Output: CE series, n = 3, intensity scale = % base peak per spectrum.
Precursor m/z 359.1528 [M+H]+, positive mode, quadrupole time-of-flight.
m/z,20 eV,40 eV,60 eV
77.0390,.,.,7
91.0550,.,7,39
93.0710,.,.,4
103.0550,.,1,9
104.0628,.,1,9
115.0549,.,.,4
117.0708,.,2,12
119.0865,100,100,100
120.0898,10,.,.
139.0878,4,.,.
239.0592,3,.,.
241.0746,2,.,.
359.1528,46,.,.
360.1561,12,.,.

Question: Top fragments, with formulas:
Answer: 119.0865 C9H11+, 117.0708 C9H9+, 91.0550 C7H7+
Question: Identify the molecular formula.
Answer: C20H23ClN2O2
Question: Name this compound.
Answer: (3aR,6aS)-2-(5-chlorofuran-2-carbonyl)-5-[(2,6-dimethylphenyl)methyl]-octahydropyrrolo[3,4-c]pyrrole
Question: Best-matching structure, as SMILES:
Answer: Cc1cccc(C)c1CN1CC2CN(C(=O)c3ccc(Cl)o3)CC2C1
